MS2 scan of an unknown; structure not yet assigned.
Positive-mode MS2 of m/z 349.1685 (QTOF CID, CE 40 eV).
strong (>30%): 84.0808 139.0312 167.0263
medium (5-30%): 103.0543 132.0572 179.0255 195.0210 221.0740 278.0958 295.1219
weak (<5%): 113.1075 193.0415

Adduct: [M+H]+
Formula: C19H25ClN2O2
Smiles: O=C(C1COc2ccc(Cl)cc2C1)N1CCC(NCC2CC2)CC1
